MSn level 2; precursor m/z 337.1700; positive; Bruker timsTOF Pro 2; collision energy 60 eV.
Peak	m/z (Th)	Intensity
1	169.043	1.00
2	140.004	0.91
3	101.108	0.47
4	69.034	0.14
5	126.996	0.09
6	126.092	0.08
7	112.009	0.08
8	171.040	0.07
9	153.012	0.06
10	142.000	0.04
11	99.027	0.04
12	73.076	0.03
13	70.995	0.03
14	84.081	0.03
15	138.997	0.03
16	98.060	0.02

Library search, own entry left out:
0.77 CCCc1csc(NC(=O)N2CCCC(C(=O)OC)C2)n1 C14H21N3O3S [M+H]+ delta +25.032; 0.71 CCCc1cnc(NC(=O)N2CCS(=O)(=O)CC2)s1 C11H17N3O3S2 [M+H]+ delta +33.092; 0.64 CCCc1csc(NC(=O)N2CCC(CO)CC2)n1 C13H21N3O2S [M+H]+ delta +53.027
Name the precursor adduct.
[M+H]+
Neutral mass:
336.1620
Formulas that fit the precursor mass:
C16H24N4O2S (+2.2 ppm), C14H29N2O3PS (-2.8 ppm), C15H29ClN2O2S (-3.3 ppm), C11H24F4N4OS (+6.0 ppm), C19H26FO2P (-8.1 ppm); 43 CHNOPSFCl formulas within 10 ppm
Molecular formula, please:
C16H24N4O2S
Which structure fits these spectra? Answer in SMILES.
CCCc1csc(NC(=O)N2CCCN(C(=O)C3CC3)CC2)n1
